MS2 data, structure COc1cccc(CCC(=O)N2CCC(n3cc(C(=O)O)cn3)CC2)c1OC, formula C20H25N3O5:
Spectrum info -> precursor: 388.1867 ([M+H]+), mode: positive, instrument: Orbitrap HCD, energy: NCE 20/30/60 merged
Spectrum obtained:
136.0515 / 1.00
196.1082 / 0.83
151.0753 / 0.79
84.0806 / 0.52
165.0910 / 0.25
193.0861 / 0.22
388.1870 / 0.18
150.0673 / 0.16
